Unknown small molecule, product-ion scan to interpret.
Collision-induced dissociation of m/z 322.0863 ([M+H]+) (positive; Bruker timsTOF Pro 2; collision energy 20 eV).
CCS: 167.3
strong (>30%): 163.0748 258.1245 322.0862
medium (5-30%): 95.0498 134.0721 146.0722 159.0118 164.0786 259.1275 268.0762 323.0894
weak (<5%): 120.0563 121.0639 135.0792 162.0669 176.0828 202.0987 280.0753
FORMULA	C14H15N3O4S
SMILES	Cc1cc(S(=O)(=O)N2CCC(=O)Nc3cccnc32)c(C)o1
